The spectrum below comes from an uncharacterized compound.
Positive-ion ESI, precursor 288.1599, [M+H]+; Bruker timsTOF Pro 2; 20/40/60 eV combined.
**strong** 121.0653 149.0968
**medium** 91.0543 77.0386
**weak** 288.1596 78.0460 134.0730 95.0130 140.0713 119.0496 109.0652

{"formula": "C17H21NO3", "smiles": "c1cc(CC(C)N(CC)C(=O)c2ccoc2)ccc1OC"}
